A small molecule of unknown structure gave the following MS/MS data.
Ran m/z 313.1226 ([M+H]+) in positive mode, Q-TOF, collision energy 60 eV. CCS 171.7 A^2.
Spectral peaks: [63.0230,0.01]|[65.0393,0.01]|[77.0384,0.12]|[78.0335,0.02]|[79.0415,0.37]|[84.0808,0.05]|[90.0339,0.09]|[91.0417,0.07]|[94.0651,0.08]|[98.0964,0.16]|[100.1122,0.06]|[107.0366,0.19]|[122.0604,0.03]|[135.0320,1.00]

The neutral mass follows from [M+H]+ as 313.1226 - 1.0073 = 312.1153 Da.
formula_candidates=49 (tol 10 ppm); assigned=C14H20N2O4S; error=+3.0 ppm; rdbe=6
Annotated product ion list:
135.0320 C7H5NO2+, loss of C7H16NO2S
107.0366 C6H5NO+, loss of C8H16NO3S
98.0964 C6H12N+, loss of C8H9NO4S
94.0651 C6H8N+, loss of C8H13NO4S
91.0417 C6H5N+, loss of C8H16NO4S
90.0339 C6H4N+, loss of C8H17NO4S
77.0384 C6H5+, loss of C8H16N2O4S; phenyl
Which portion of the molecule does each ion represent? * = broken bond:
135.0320 *OC(=O)Nc1ccc(*)cc1
98.0964 *N1CCC(C)CC1
94.0651 *Nc1ccc(*)cc1
91.0417 *Nc1ccc(*)cc1
ID: COC(=O)Nc1ccc(S(=O)(=O)N2CCC(C)CC2)cc1  FORMULA: C14H20N2O4S
Positional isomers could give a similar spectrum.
